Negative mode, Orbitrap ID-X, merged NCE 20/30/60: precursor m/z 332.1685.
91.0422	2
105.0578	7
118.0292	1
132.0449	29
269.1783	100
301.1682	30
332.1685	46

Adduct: [M-H]-. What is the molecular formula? C19H27NO2S. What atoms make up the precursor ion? C19H26NO2S-. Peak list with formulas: 269.1783 C18H23NO-, 132.0449 C8H6NO-, 105.0578 C7H7N-. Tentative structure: C[S+]([O-])Cc1cccc(NC(=O)C2CCC3CCCCC3C2)c1. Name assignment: N-[3-(methanesulfinylmethyl)phenyl]-decahydronaphthalene-2-carboxamide.
